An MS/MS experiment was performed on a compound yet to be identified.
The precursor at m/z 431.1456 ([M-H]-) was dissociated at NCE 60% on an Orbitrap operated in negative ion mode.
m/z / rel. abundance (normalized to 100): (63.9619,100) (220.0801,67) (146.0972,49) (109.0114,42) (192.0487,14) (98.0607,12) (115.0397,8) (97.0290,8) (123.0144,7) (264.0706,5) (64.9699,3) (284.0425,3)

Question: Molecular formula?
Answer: C22H28N2O3S2
Question: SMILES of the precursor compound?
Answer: CCc1ccc(C(C)NS(=O)(=O)c2cc3c(s2)CCN(C(=O)C2CCC2)C3)cc1
Question: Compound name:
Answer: 5-CYCLOBUTANECARBONYL-N-[1-(4-ETHYLPHENYL)ETHYL]-4H,5H,6H,7H-THIENO[3,2-C]PYRIDINE-2-SULFONAMIDE
